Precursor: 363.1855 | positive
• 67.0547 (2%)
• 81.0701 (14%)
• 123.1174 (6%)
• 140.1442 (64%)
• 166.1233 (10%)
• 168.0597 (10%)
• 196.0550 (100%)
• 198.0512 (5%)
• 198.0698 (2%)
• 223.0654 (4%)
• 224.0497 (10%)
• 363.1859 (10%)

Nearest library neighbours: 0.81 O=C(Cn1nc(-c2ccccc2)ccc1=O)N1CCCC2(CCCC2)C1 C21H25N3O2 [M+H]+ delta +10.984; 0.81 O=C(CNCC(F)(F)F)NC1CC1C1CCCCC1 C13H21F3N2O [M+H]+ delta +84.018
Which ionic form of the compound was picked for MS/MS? [M+H]+
Determine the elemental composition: C18H26N4O2S
Translate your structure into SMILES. O=C1NCCCN1c1nc(CC(=O)N2CCCC3CCCCC32)cs1
MS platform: Bruker timsTOF Pro 2
Which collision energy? 40 eV
CCS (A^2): 191.1
